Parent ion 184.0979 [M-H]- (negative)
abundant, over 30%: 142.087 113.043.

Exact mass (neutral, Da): 185.1052
Write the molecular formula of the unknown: C9H15NO3
MS2 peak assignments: 142.087 C7H12NO2-
Canonical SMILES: CC(=O)NC(C(=O)O)C1CCCC1
Instrument: Orbitrap ID-X
CE: 60% (normalized)
